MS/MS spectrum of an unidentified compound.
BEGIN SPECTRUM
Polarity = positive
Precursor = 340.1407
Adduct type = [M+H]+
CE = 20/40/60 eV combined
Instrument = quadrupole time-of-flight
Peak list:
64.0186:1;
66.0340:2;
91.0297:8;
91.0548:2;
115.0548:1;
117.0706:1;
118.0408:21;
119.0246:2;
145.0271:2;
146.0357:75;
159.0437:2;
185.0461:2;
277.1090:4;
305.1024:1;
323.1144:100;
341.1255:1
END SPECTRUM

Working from [M+H]+: M = 340.1407 - 1.0073 = 339.1334 Da.
49 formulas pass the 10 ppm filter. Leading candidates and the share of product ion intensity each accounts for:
C17H17N5O3 +0.8 ppm, 99%
C11H18N9O2P +3.9 ppm, 99%
C15H22N3O4P -4.0 ppm, 99%
Result: C17H17N5O3 (+0.8 ppm, RDBE 12). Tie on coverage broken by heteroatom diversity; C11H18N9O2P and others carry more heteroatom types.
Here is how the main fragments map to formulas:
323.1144 C17H15N4O3+, loss of ammonia (H3N)
277.1090 C16H13N4O+, loss of CH5NO2
146.0357 C7H4N3O+, loss of C10H14N2O2
118.0408 C6H4N3+, loss of C11H14N2O3
Bond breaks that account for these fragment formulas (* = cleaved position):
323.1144 *C(=O)c1cnn2c(C(=O)NCC(O)Cc3ccccc3)ccnc12
277.1090 *c1cnn2c(C(=O)NCC(*)Cc3ccccc3)ccnc12
118.0408 *c1cnn2c(*)ccnc12
The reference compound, NC(=O)c1cnn2c(C(=O)NCC(O)Cc3ccccc3)ccnc12, has the formula C17H17N5O3.
